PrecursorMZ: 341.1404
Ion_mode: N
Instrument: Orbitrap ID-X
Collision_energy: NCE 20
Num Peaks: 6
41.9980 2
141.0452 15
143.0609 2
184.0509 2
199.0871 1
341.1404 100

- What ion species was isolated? [M-H]-
- Formula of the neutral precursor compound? C21H18N4O
- Which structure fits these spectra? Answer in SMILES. Cc1ccc2nc(C)c(C(=O)NN=Cc3c[nH]c4ccccc34)cc2c1
- Identify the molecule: N'-(1H-indol-3-ylmethylene)-2,6-dimethyl-3-quinolinecarbohydrazide
